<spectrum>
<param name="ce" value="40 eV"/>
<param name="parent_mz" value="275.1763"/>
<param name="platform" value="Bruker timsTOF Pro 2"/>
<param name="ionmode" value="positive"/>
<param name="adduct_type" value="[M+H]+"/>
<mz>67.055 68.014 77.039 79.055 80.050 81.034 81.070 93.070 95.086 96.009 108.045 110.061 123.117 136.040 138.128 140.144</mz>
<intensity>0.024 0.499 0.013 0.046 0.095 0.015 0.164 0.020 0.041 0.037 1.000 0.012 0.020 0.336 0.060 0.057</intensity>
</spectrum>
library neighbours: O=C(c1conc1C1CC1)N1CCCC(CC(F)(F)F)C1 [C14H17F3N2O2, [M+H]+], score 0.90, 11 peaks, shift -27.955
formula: C16H22N2O2
precursor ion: C16H23N2O2+
rdbe: 7
smiles: O=C(c1conc1C1CC1)N1CCCC2(CCCC2)C1
